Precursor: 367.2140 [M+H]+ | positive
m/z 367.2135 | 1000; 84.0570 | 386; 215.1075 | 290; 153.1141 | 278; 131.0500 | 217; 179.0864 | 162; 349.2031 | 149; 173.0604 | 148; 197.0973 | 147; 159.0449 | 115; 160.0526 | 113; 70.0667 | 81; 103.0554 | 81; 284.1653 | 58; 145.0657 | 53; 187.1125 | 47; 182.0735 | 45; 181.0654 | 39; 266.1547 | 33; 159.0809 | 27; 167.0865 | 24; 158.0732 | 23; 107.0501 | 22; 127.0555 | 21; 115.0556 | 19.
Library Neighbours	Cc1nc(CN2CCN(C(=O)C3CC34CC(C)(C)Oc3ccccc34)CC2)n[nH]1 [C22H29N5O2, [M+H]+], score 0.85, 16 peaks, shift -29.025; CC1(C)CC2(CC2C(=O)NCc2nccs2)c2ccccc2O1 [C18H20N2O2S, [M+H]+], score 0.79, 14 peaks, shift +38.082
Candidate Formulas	C21H26N4O2 (+3.1 ppm), C14H23FN10O (+7.3 ppm), C26H26N2 (-7.9 ppm), C19H25F3N4 (+9.8 ppm); 40 CHNOPSFCl formulas within 10 ppm
Formula	C21H26N4O2
Smiles	Cn1cnnc1C1CCCN1C(=O)C1CC12CC(C)(C)Oc1ccccc12
Instrument	Bruker timsTOF Pro 2
Collision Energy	20/40/60 eV combined
Ccs	189.9
